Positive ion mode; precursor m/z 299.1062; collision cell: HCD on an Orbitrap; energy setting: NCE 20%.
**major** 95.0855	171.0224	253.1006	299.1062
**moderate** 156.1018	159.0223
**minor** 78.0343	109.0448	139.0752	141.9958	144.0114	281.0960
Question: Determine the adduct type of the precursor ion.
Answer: [M+H]+
Question: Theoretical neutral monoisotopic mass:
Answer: 298.0987
Question: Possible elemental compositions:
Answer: C13H18N2O4S (+0.7 ppm), C12H20ClFO5 (+2.0 ppm), C11H20FO6P (+2.6 ppm), C10H16F2N2O6 (+4.3 ppm); 22 CHNOPSFCl formulas within 5 ppm
Question: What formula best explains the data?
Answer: C13H18N2O4S
Question: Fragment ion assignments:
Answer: 253.1006 C12H17N2O2S+; 171.0224 C6H7N2O2S+; 95.0855 C7H11+
Question: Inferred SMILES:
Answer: O=C(O)C1CCC(CNS(=O)(=O)c2cccnc2)CC1
